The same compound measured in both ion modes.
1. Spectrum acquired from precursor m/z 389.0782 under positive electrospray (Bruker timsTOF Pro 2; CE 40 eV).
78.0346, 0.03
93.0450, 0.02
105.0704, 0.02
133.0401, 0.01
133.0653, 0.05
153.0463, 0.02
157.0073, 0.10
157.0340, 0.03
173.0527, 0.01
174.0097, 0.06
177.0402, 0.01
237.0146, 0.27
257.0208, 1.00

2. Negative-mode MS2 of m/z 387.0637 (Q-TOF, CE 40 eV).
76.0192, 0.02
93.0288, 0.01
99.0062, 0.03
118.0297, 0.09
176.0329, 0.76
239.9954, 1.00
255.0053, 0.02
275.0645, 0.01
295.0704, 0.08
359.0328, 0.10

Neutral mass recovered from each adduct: 388.0709 from 389.0782 as [M+H]+; 388.0710 from 387.0637 as [M-H]-.
Q: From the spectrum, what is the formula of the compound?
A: C16H15F3N2O4S
Q: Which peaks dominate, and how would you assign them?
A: from the [M-H]- precursor, 359.0328 C14H10F3N2O4S-; 239.9954 C7H5F3NO3S-; 176.0329 C7H5F3NO-; 118.0297 C7H4NO-; 99.0062 C2H2F3O-
Q: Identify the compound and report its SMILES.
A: O=S(=O)(NC1CCOc2ccccc21)c1ccc(OCC(F)(F)F)nc1
